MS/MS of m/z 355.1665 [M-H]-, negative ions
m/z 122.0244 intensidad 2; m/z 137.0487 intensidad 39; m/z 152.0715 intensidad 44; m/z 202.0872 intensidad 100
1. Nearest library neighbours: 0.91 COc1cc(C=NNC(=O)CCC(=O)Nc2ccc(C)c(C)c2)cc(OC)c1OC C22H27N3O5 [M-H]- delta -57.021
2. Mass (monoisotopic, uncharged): 356.1736
3. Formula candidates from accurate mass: C20H24N2O4 (+0.5 ppm), C15H33ClN2OS2 (+4.2 ppm), C23H26ClF (+8.6 ppm); 59 CHNOPSFCl formulas within 10 ppm
4. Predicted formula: C20H24N2O4
5. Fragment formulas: 202.0872 C12H12NO2-, 152.0715 C8H10NO2-, 137.0487 C7H7NO2-
6. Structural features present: amide; methoxy; benzene ring
7. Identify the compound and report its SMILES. COc1ccc(OC)cc1NC(=O)CCC(=O)NC(C)c1ccccc1
8. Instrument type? Bruker timsTOF Pro 2
9. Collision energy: 20 eV
10. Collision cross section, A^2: 186.2
